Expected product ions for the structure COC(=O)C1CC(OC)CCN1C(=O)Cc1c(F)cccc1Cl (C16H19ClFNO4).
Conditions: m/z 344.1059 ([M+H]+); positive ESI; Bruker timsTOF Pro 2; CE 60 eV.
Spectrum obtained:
<peak mz="143.006" i="100"/> | <peak mz="82.065" i="18"/> | <peak mz="107.030" i="8"/> | <peak mz="114.092" i="5"/> | <peak mz="108.037" i="4"/> | <peak mz="116.990" i="2"/>
